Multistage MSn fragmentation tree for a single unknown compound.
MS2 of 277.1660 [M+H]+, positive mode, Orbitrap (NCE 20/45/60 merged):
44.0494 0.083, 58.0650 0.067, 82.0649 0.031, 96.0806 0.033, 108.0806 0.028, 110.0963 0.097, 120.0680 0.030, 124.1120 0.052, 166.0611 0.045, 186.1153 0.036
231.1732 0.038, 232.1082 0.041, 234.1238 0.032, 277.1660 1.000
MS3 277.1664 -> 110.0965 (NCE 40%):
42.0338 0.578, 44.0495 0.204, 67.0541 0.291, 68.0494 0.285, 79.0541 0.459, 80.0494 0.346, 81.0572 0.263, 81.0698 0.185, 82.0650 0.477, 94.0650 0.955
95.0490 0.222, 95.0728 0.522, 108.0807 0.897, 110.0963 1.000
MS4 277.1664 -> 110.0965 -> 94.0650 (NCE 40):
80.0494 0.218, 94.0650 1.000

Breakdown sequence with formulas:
C14H21N4O2+ -(C7H9N3O2)-> C7H12N+ -(CH4)-> C6H8N+
Identify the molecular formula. C14H20N4O2. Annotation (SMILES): Cc1nc(N2CC3CCN(C)CC3C2)ccc1[N+](=O)[O-].
